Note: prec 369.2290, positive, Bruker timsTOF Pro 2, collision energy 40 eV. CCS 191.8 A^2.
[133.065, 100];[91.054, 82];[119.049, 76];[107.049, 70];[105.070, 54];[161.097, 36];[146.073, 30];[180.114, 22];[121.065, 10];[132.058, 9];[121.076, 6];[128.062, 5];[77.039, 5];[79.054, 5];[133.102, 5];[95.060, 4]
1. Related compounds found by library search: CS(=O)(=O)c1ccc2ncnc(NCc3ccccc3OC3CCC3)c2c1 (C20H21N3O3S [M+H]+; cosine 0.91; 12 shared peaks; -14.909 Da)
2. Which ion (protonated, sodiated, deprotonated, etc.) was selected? [M+H]+
3. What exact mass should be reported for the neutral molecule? 368.2212
4. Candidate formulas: C21H28N4O2 (+1.4 ppm), C9H25F5N10 (+9.1 ppm), C13H29FN6O5 (+9.2 ppm); 41 CHNOPSFCl formulas within 10 ppm
5. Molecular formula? C21H28N4O2
6. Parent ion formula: C21H29N4O2+
7. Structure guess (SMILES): CN1C(=O)CC(CNCc2ccccc2OCC2CC2)C1c1cnn(C)c1
